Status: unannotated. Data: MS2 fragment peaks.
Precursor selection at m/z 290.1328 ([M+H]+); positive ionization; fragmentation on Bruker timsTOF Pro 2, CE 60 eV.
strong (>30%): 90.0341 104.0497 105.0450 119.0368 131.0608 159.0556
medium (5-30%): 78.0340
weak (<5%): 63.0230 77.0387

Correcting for [M+H]+, the parent compound comes out at 290.1328 - 1.0073 = 289.1255 Da.
Against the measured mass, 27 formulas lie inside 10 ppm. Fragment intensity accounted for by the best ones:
C15H19N3OS +2.2 ppm, 100%
C17H20ClNO +7.5 ppm, 100%
C8H16FN9S +7.5 ppm, 100%
No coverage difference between C15H19N3OS and C17H20ClNO was observed; formula = C15H19N3OS (+2.2 ppm, RDBE 8).
Fragment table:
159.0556 C9H7N2O+, loss of C6H13NS
131.0608 C8H7N2+, loss of C7H13NOS
78.0340 C5H4N+, loss of C10H16N2OS
Observed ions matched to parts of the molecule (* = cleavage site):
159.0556 *C(=O)c1nc(C)n2ccccc12
131.0608 *c1nc(C)n2ccccc12
Taken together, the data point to n1c(C(=O)N2CCSC(C)(C)C2)c2ccccn2c1C (C15H19N3OS).
